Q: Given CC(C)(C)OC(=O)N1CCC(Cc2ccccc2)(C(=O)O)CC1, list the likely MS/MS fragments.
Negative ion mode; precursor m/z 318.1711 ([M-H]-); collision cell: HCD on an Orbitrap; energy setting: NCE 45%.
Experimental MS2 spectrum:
218.1175|100 <C13H16NO2->,
73.0652|52 <C4H9O->,
57.0340|31 <C3H5O->,
318.1698|10 <C18H24NO4->,
172.0758|7 <C11H10NO->,
108.0448|4 <C6H6NO->,
200.1069|3 <C13H14NO->,
172.1122|3 <C12H14N->
